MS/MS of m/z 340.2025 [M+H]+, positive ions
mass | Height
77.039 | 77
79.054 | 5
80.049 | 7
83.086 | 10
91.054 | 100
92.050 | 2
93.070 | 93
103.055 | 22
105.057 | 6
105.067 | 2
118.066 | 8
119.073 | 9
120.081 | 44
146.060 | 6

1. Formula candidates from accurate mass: C20H25N3O2 (+1.6 ppm), C13H22FN9O (+6.2 ppm), C13H30FN5S2 (+7.5 ppm), C16H21N9 (+9.5 ppm); 29 CHNOPSFCl formulas within 10 ppm
2. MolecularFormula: C20H25N3O2
3. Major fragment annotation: 120.081 C8H10N+, 119.073 C8H9N+, 118.066 C8H8N+, 103.055 C8H7+, 93.070 C7H9+, 91.054 C7H7+, 83.086 C6H11+, 77.039 C6H5+
4. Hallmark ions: 91.054 = benzyl/tropylium, 77.039 = phenyl
5. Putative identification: 3-(cyclopentylmethyl)-1-({4-[(2-oxo-1,2-dihydropyridin-1-yl)methyl]phenyl}methyl)urea
6. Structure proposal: O=C(NCc1ccc(Cn2ccccc2=O)cc1)NCC1CCCC1
7. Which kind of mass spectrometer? Bruker timsTOF Pro 2
8. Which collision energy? 60 eV
9. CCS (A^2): 182.3
